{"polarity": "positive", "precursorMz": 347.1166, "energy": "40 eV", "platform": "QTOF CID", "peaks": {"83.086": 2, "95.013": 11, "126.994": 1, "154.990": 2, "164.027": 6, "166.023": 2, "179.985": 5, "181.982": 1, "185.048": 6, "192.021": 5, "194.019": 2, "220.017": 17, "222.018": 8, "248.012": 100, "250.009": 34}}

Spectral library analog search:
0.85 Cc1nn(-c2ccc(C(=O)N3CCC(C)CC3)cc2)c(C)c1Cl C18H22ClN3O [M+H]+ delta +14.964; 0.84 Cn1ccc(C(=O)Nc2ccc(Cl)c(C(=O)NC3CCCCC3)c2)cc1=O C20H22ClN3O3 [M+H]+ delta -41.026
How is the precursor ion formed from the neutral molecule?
[M+H]+
Deduce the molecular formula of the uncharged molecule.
C18H19ClN2O3
Formula, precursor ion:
C18H20ClN2O3+
Annotated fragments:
248.012 C12H7ClNO3+, 222.018 C13H4NO3+, 220.017 C11H7ClNO2+, 164.027 C9H7ClN+, 95.013 C5H3O2+
Functional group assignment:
amide; benzene ring; furan; aryl chloride
Compound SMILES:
O=C(Nc1ccc(Cl)c(C(=O)NC2CCCCC2)c1)c1ccco1
